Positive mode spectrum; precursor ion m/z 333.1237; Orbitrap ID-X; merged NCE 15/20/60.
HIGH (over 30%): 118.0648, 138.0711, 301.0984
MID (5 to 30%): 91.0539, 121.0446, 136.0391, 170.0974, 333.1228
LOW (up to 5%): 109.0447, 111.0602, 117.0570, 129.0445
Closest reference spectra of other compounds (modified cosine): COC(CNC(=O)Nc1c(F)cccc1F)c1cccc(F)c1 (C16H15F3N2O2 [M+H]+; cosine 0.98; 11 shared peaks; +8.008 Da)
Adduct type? [M+H]+
Which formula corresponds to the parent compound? C17H17FN2O4
Which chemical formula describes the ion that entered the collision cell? C17H18FN2O4+
Note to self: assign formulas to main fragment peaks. 301.0984 C16H14FN2O3+; 138.0711 C8H9FN+; 118.0648 C8H8N+
Which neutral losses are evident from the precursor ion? CH4O (methanol) to 301.0984
Any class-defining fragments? 91.0539 = benzyl/tropylium
Top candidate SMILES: COC(CNC(=O)Nc1ccc2c(c1)OCO2)c1cccc(F)c1
